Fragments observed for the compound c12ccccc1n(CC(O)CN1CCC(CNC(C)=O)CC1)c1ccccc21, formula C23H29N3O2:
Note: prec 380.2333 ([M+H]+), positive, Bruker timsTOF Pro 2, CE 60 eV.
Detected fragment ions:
| m/z | rel. int. | ion |
|---|---|---|
| 82.065 | 2 | C5H8N+ |
| 84.081 | 3 | C5H10N+ |
| 98.097 | 4 | C6H12N+ |
| 110.097 | 11 | C7H12N+ |
| 152.063 | 8 |  |
| 153.069 | 7 |  |
| 167.073 | 3 | C12H9N+ |
| 169.134 | 2 | C9H17N2O+ |
| 180.082 | 100 | C13H10N+ |
| 191.073 | 4 | C14H9N+ |
| 204.082 | 5 | C15H10N+ |
| 205.088 | 4 | C15H11N+ |
| 206.097 | 8 | C15H12N+ |
